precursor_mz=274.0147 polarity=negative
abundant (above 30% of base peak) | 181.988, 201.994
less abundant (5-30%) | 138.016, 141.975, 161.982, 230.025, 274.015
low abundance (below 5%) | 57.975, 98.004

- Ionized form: [M-H]-
- Formulas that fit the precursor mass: C7H7FN5O4P (0.0 ppm), C14H7F2NOS (+1.2 ppm), C11H8F3NO2S (-2.9 ppm), C6H11F2N3O3S2 (+3.6 ppm), C13H6FNO5 (-3.7 ppm); 20 CHNOPSFCl formulas within 5 ppm
- What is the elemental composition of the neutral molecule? C11H8F3NO2S
- Write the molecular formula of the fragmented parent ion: C11H7F3NO2S-
- What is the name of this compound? 3-[5-(trifluoromethyl)-1,3-benzothiazol-2-yl]propanoic acid
- Give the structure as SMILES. O=C(O)CCc1nc2cc(C(F)(F)F)ccc2s1
- Which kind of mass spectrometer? Orbitrap ID-X
- Energy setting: stepped or merged NCE 20/30/60
